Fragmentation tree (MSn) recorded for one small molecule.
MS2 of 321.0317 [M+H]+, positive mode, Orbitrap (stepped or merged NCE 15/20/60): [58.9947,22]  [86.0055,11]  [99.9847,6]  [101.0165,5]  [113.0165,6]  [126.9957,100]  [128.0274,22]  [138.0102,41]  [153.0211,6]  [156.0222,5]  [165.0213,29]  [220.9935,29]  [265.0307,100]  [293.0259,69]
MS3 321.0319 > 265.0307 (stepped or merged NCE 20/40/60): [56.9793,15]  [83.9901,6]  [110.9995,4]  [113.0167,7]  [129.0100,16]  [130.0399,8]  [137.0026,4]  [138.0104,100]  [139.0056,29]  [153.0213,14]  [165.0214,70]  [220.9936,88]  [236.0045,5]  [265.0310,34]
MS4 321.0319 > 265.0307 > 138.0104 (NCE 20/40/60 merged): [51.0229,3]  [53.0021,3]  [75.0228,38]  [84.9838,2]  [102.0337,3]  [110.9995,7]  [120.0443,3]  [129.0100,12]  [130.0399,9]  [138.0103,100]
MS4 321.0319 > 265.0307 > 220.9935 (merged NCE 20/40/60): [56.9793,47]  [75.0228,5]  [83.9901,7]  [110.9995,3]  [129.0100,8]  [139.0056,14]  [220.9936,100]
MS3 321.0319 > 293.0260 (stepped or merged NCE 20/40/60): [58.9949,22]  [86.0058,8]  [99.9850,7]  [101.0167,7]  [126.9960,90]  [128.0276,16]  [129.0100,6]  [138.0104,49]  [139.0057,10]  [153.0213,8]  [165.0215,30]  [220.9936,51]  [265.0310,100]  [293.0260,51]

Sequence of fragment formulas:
C12H10ClN6OS+ -(N2)-> C12H10ClN4OS+
1. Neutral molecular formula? C12H9ClN6OS
2. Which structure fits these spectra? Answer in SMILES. O=C(Cn1nnnc1-c1ccc(Cl)cc1)Nc1nccs1
